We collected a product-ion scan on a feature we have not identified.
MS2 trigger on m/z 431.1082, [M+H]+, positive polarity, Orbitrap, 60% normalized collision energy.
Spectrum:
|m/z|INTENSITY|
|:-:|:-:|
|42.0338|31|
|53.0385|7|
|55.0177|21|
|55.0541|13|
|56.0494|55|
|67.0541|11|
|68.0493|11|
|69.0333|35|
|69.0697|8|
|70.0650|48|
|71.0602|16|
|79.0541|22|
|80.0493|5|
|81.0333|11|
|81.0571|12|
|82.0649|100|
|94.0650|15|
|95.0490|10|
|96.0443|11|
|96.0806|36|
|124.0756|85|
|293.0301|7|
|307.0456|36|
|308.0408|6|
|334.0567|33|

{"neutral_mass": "430.1008", "fragments": "334.0567 C16H11ClF2N3O+; 124.0756 C7H10NO+; 96.0806 C6H10N+; 82.0649 C5H8N+; 70.0650 C4H8N+; 69.0333 C4H5O+; 56.0494 C3H6N+; 42.0338 C2H4N+", "formula": "C21H17ClF2N4O2", "rdbe": "14", "smiles": "C=CC(=O)N1CCN(c2ncnc3c(F)c(-c4c(O)cccc4F)c(Cl)cc23)CC1"}
